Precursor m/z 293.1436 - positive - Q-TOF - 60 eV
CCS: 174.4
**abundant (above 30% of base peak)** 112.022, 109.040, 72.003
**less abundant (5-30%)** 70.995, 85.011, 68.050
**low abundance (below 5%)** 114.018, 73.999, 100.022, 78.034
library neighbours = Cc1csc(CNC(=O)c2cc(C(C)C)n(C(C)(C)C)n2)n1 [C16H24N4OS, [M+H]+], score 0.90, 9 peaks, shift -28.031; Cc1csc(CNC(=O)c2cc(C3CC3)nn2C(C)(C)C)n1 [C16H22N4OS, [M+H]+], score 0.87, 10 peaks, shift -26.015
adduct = [M+H]+
candidate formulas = C14H20N4OS (+1.9 ppm), C16H18F2N2O (-8.2 ppm), C11H24N4OS2 (-9.7 ppm); 24 CHNOPSFCl formulas within 10 ppm
formula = C14H20N4OS
smiles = Cc1csc(CNC(=O)c2cc(C)n(C(C)(C)C)n2)n1
